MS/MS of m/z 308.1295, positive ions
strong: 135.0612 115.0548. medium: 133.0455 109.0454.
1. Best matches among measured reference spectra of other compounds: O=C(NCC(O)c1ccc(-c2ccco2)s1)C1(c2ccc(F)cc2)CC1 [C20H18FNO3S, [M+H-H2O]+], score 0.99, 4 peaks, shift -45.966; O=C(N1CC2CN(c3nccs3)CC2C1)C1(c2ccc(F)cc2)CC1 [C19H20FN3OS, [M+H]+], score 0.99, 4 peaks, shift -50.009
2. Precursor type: [M+H]+
3. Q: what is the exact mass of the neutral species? 307.1220
4. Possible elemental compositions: C16H18FNO4 (+0.8 ppm), C10H22N5O2PS (-3.1 ppm), C9H15F2N7O3 (+5.8 ppm), C11H21N3O5S (+6.6 ppm); 35 CHNOPSFCl formulas within 10 ppm
5. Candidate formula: C16H18FNO4
6. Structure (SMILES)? O=C(O)CC1CN(C(=O)C2(c3cccc(F)c3)CC2)CCO1
7. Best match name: 2-{4-[1-(3-fluorophenyl)cyclopropanecarbonyl]morpholin-2-yl}acetic acid
8. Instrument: Bruker timsTOF Pro 2
9. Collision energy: 40 eV
10. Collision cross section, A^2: 166.2
